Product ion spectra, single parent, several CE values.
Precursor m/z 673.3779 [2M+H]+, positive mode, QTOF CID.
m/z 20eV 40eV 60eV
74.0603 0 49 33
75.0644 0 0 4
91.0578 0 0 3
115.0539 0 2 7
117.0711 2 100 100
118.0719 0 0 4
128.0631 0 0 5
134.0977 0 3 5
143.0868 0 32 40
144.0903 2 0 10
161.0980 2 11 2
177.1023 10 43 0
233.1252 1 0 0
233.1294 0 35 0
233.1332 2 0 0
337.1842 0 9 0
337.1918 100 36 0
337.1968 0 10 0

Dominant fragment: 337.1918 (C21H25N2O2+) at low energy, 117.0711 (C9H9+) at high energy.
MolecularFormula: C21H24N2O2
What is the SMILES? O=C(NCC1Cc2ccccc21)NC1CCOC(c2ccccc2)C1
